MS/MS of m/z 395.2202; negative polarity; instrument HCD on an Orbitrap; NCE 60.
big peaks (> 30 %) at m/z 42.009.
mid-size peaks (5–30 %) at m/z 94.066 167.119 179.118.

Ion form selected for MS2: [M-H]-
Determine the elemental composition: C21H28N6O2
Best-matching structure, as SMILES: O=C(NC1CCN(C(=O)CCc2ccccc2)CC1)C1CCc2nnnn2CC1
